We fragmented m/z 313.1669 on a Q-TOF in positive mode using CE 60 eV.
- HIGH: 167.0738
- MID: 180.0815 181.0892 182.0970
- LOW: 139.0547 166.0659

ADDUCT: [M+H]+
CANDIDATE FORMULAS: C14H29FO2S2 (+1.0 ppm), C17H20N4O2 (+3.2 ppm), C14H30ClO3P (-8.0 ppm), C14H21F5N2 (-9.2 ppm); 31 CHNOPSFCl formulas within 10 ppm
FORMULA: C17H20N4O2
SMILES: Cc1cccc(C(NC(=O)C(C)NC(N)=O)c2ccccn2)c1
